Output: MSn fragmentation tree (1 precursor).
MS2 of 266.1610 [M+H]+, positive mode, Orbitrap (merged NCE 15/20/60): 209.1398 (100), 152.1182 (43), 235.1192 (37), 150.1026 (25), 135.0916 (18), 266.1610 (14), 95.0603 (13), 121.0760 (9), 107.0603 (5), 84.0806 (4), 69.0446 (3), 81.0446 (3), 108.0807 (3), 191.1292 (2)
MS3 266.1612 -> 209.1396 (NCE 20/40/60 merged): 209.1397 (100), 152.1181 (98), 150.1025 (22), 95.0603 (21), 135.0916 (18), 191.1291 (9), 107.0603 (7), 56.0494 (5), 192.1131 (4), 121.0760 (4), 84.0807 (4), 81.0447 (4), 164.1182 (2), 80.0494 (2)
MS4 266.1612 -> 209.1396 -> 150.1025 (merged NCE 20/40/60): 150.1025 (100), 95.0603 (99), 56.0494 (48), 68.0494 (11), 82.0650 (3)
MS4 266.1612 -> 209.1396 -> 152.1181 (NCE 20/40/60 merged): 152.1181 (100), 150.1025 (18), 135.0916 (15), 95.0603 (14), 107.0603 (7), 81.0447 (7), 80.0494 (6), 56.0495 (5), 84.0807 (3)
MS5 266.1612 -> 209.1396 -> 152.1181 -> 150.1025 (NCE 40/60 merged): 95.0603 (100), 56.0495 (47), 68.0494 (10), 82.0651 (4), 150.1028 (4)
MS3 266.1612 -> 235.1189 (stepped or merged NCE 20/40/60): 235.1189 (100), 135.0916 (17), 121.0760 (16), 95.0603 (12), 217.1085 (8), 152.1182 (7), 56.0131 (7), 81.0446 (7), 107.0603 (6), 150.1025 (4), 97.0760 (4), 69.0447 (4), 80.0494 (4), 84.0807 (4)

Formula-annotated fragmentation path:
C12H20N5O2+ -(C2H3NO)-> C10H17N4O+ -(C2H5NO)-> C8H12N3+
C12H20N5O2+ -(C2H3NO)-> C10H17N4O+ -(C2H3NO)-> C8H14N3+ -(H2)-> C8H12N3+
C12H20N5O2+ -(CH5N)-> C11H15N4O2+
Based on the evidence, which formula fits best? C12H19N5O2
Structure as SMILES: CNC(=O)NCC(=O)N1CCC(c2cnc[nH]2)CC1
Q: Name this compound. 1-{2-[4-(1H-imidazol-4-yl)piperidin-1-yl]-2-oxoethyl}-3-methylurea
